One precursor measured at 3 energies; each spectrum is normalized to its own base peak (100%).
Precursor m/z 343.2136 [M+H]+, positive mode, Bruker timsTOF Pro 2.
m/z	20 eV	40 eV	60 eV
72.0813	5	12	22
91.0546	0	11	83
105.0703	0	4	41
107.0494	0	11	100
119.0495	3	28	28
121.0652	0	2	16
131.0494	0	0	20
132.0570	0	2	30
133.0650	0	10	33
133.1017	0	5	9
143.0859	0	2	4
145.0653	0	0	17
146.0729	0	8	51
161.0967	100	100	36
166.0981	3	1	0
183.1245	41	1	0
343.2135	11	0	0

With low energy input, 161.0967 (C11H13O+) is the prominent product ion; with high energy input, 107.0494 (C7H7O+) is.
FRAGMENTS	183.1245 C8H15N4O+; 161.0967 C11H13O+; 146.0729 C8H8N3+; 145.0653 C10H9O+; 133.0650 C9H9O+; 132.0570 C7H6N3+; 131.0494 C9H7O+; 121.0652 C8H9O+
FORMULA	C19H26N4O2
SMILES	CN(C)CCn1ccc(C(=O)NC2CC(C)(C)Oc3ccccc32)n1
